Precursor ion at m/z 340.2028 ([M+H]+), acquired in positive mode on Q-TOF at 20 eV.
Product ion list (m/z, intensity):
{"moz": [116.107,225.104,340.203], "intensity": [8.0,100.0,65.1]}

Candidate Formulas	C20H25N3O2 (+2.5 ppm), C15H25F4N3O (+6.3 ppm), C15H23F2N7 (-8.2 ppm), C17H26F5N (-8.9 ppm), C14H30ClN3O4 (+9.0 ppm); 29 CHNOPSFCl formulas within 10 ppm
Formula	C20H25N3O2
Smiles	CC(NC(=O)N(C)CC1(CO)CC1)c1ccc(-c2ccncc2)cc1
